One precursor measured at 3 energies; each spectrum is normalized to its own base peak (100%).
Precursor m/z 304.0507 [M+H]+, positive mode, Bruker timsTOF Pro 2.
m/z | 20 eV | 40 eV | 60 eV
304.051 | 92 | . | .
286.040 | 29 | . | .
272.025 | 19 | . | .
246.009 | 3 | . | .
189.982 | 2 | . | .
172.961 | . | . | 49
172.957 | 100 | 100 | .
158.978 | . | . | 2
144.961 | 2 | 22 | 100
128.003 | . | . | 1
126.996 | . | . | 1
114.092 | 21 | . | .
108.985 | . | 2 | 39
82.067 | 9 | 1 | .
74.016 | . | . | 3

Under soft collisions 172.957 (C7H3Cl2O+) leads; under hard collisions 144.961 (C6H3Cl2+) leads.
{"fragments": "286.040 C13H14Cl2NO2+, 272.025 C12H12Cl2NO2+, 172.957 C7H3Cl2O+, 144.961 C6H3Cl2+, 114.092 C6H12NO+, 108.985 C6H2Cl+", "formula": "C13H15Cl2NO3", "smiles": "COC1CC(CO)N(C(=O)c2cc(Cl)ccc2Cl)C1"}
